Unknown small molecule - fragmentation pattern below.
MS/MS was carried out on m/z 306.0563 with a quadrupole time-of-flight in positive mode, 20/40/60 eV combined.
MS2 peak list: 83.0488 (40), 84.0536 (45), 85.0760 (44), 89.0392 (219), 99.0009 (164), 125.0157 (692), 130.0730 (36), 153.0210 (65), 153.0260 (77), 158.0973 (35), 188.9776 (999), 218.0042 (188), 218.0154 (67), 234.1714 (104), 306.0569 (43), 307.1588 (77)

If [M+H]+ is correct, the neutral compound is 306.0563 - 1.0073 = 305.0490 Da.
64 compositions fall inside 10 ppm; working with C12H16ClNO4S (+0.5 ppm; RDBE 5).
Main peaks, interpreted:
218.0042 C8H9ClNO2S+, loss of C4H8O2
188.9776 C7H6ClO2S+, loss of C5H11NO2
153.0260 C7H7NOS+, loss of C5H10ClO3
125.0157 C7H6Cl+, loss of C5H11NO4S; chlorobenzyl
89.0392 C7H5+, loss of C5H12ClNO4S
83.0488 C5H7O+, loss of C7H10ClNO3S
Annotated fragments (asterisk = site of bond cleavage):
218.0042 *CNS(=O)(=O)c1ccc(C)c(Cl)c1
188.9776 *S(=O)(=O)c1ccc(C)c(Cl)c1
125.0157 *c1ccc(C)c(Cl)c1
89.0392 *c1ccc(C)c(*)c1
Answer: C12H16ClNO4S, Cc1ccc(S(=O)(=O)NCC2(CO)COC2)cc1Cl
